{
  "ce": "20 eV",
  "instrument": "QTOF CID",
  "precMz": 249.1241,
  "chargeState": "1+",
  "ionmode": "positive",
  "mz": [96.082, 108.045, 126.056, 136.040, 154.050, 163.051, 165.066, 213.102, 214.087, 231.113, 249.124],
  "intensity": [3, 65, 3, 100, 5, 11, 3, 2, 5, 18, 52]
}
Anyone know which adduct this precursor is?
[M+H]+
State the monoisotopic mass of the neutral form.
248.1161
Molecular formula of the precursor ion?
C13H17N2O3+
How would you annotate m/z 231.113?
C13H15N2O2+
Q: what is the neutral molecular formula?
C13H16N2O3
Count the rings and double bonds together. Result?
7
Substructures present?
amide, phenol, alcohol, pyridine
What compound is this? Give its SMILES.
Cc1cc(O)nc(C(=O)N2CC(O)(C3CC3)C2)c1
